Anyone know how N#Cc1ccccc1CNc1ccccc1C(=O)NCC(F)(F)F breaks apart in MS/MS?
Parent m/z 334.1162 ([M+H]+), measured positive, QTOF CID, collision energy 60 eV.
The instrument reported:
(77.0389, 477) "C6H5+"
(89.0388, 479) "C7H5+"
(92.0259, 291)
(116.0501, 1000)
(119.0369, 459) "C7H5NO+"
(130.0291, 136) "C8H4NO+"
(179.0732, 217) "C13H9N+"
(180.0807, 253) "C13H10N+"
(190.0658, 238)
(192.0758, 154)
(193.0891, 419) "C14H11N+"
(205.0768, 426)
(206.0843, 678) "C14H10N2+"
(207.0909, 416) "C14H11N2+"
(234.0793, 792) "C15H10N2O+"
(235.0866, 804) "C15H11N2O+"
